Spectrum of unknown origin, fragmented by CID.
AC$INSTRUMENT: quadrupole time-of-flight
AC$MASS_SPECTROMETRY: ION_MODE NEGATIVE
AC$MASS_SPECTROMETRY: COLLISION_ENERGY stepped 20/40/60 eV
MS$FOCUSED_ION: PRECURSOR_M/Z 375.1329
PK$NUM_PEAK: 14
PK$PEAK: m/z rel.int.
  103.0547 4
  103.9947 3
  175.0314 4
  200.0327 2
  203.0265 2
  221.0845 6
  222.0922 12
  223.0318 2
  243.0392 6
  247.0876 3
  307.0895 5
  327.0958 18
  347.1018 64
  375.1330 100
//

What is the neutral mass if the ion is [M-H]-? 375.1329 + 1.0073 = 376.1402 Da.
Taking C20H19F3N2O2 from the 110 candidates at 10 ppm (+0.8 ppm error, RDBE 11).
Top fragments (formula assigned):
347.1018 C18H14F3N2O2-, loss of ethylene (C2H4)
327.0958 C18H13F2N2O2-, loss of C2H5F
307.0895 C18H12FN2O2-, loss of C2H6F2
243.0392 C10H6F3N2O2-, loss of C10H12
222.0922 C15H12NO-, loss of C5H6F3NO
221.0845 C15H11NO-, loss of C5H7F3NO
175.0314 C9H4FN2O-, loss of C11H14F2O
103.0547 C8H7-, loss of C12H11F3N2O2
With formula C20H19F3N2O2, the structure that explains the spectrum is O=C(NCC(F)(F)F)c1ccc(NC(=O)c2ccc(C3CCC3)cc2)cc1.
